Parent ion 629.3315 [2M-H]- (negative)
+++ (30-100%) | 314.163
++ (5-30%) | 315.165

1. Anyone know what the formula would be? C16H21N5O2
2. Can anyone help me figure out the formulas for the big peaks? 314.163 C16H20N5O2-
3. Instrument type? Bruker timsTOF Pro 2
4. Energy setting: 20 eV
5. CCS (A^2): 244.9
